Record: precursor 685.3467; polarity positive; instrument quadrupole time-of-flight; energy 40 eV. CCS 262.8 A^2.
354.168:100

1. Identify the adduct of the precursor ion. [2M+Na]+
2. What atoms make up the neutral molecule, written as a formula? C19H25NO4
3. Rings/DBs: 8
